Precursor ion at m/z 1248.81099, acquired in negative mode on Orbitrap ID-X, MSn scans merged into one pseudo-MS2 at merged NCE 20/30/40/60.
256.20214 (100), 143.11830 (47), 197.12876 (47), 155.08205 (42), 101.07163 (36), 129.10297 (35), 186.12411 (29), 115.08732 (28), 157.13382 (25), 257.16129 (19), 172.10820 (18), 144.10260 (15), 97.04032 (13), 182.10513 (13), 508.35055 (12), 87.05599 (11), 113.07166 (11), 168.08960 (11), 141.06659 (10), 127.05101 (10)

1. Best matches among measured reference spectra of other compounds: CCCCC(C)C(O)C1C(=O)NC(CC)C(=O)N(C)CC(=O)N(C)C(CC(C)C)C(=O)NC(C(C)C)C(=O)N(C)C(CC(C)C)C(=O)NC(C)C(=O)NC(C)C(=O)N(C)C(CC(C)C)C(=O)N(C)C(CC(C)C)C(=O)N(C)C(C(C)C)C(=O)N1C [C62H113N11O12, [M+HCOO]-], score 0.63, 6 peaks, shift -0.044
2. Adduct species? [M+Cl]-
3. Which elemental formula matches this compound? C63H111N11O12
4. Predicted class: Organic acids and derivatives > Peptidomimetics > Peptoid-peptide hybrids
5. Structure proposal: C=CC=CCC(C)C(O)C1C(=O)NC(CC)C(=O)N(C)CC(=O)N(C)C(CC(C)C)C(=O)NC(C(C)C)C(=O)N(C)C(CC(C)C)C(=O)NC(C)C(=O)NC(C)C(=O)N(C)C(CC(C)C)C(=O)N(C)C(CC(C)C)C(=O)N(C)C(C(C)C)C(=O)N1C
6. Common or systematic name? Voclosporin
